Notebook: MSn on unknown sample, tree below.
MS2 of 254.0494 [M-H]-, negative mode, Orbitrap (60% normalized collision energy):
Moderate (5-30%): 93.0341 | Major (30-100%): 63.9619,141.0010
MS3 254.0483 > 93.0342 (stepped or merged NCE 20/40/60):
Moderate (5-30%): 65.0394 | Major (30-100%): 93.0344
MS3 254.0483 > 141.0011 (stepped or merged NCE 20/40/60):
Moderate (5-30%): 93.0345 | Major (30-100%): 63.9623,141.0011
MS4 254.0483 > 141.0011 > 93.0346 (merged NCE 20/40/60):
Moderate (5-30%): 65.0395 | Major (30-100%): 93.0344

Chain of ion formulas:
C11H12NO4S- -(C5H7NO2)-> C6H5O2S- -(OS)-> C6H5O-
Question: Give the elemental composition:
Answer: C11H13NO4S
Question: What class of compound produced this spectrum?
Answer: Organic acids and derivatives > Carboxylic acids and derivatives
Question: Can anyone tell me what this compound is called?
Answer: (2R)-1-(benzenesulfonyl)pyrrolidine-2-carboxylic acid
Question: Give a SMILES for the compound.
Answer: O=C(O)C1CCCN1S(=O)(=O)c1ccccc1
